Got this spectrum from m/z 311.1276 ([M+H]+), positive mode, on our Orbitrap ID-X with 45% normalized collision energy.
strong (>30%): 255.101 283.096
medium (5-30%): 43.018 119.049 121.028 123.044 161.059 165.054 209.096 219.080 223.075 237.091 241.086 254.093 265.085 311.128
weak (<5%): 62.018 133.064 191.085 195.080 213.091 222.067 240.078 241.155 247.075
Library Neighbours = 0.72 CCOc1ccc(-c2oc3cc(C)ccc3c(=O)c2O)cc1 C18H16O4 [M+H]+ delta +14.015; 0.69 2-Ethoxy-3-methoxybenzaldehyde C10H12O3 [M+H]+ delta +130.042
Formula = C19H18O4
Class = Organoheterocyclic compounds / Cycloheptafurans
Smiles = C(C)Oc1cc(-c2ccc(O)cc2)cc(=O)c2c(C)oc(C)c12
